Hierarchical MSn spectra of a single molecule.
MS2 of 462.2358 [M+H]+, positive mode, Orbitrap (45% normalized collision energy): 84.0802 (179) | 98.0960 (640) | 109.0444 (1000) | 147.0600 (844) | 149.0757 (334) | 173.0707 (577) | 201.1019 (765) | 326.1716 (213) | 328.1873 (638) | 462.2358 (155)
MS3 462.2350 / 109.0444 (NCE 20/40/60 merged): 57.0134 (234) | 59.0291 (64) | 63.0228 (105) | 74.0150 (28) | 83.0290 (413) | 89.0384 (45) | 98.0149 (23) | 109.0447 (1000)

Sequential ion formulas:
C28H30F2N3O+, minus C21H24FN3O gives C7H6F+
Q: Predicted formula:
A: C28H29F2N3O
Q: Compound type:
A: Benzenoids > Benzene and substituted derivatives > Diphenylmethanes
Q: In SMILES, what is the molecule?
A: O=c1[nH]c2ccccc2n1C1CCN(CCCC(c2ccc(F)cc2)c2ccc(F)cc2)CC1
Q: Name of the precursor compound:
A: pimozide
